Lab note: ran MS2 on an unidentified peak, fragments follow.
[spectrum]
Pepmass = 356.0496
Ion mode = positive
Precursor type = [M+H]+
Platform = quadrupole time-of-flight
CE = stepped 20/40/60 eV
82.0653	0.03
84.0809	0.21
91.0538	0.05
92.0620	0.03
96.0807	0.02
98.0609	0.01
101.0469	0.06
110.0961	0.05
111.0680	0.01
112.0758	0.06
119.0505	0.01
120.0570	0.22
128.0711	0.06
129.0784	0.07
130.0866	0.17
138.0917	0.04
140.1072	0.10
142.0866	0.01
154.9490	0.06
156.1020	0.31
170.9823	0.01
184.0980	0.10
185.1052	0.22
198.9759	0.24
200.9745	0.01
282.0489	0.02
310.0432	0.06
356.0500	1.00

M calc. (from [M+H]+): 356.0496 - 1.0073 = 355.0423 Da
Allowing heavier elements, C15H18BrNO4 fits at +1.1 ppm (RDBE 7).
Main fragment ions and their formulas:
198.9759 C8H8BrO+, loss of C7H11NO3
185.1052 C9H15NO3+, loss of C6H4BrO
156.1020 C8H14NO2+, loss of C7H5BrO2
140.1072 C8H14NO+, loss of C7H5BrO3
130.0866 C6H12NO2+, loss of C9H7BrO2
120.0570 C8H8O+, loss of C7H11BrNO3
84.0809 C5H10N+, loss of C10H9BrO4
Annotation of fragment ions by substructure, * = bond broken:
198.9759 *C(C)Oc1cccc(Br)c1
185.1052 *C(C)C(=O)N1CCC(C)(C(=O)O)C1
156.1020 *OC(C)C(=O)N1CCC(*)(C)C1
140.1072 *C(C)C(=O)N1CCC(*)(C)C1
The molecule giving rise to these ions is CC(Oc1cccc(Br)c1)C(=O)N1CCC(C)(C(=O)O)C1 (C15H18BrNO4).
